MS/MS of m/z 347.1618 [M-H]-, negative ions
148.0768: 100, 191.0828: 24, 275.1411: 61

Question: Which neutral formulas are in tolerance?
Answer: C19H28N2S2 (-0.9 ppm), C18H24N2O5 (+1.6 ppm), C18H24F4O2 (-6.2 ppm); 56 CHNOPSFCl formulas within 10 ppm
Question: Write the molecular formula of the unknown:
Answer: C18H24N2O5
Question: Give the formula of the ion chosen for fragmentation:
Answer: C18H23N2O5-
Question: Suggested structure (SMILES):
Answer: CC(=O)NCc1ccc(C(=O)N(CCC(=O)O)CC2CCCO2)cc1
Question: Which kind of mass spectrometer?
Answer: Bruker timsTOF Pro 2
Question: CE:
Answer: 40 eV
Question: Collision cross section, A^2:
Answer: 184.3
